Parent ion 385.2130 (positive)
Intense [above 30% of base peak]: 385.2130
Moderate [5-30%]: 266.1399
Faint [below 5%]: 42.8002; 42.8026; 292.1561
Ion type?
[M+H]+
State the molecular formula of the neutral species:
C23H24N6
Canonical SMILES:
Cc1ccc(C)c(-n2ncc3c(N4CCN(c5ccccc5)CC4)ncnc32)c1
Instrument:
Orbitrap ID-X
CE:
NCE 20%
